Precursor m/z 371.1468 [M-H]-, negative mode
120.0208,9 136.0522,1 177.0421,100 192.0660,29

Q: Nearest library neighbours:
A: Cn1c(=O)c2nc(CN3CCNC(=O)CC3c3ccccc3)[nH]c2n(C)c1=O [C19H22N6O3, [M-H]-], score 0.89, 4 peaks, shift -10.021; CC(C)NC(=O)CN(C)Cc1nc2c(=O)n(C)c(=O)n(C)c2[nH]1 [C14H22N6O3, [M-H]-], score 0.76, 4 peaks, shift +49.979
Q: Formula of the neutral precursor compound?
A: C17H20N6O4
Q: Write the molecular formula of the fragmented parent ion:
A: C17H19N6O4-
Q: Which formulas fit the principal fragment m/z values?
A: 177.0421 C7H5N4O2-
Q: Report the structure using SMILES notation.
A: Cn1c(=O)c2[nH]c(CN3CCN(C(=O)c4ccco4)CC3)nc2n(C)c1=O
Q: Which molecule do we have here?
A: 8-{[4-(furan-2-carbonyl)piperazin-1-yl]methyl}-1,3-dimethyl-2,3,6,7-tetrahydro-1H-purine-2,6-dione
Q: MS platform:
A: Bruker timsTOF Pro 2
Q: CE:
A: 60 eV
Q: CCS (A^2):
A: 195.2
